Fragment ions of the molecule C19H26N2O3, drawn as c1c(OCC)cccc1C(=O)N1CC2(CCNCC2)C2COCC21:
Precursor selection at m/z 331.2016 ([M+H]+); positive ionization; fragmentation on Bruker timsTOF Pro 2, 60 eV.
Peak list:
n|peak_mz|INTENSITY|assignment
1|77.0395|55|C6H5+
2|91.0551|51|C7H7+
3|92.0264|7|C6H4O+
4|93.0343|39|C6H5O+
5|103.0549|8|C8H7+
6|121.0296|38|C7H5O2+
7|121.0655|100|C8H9O+
8|149.0614|75|C9H9O2+
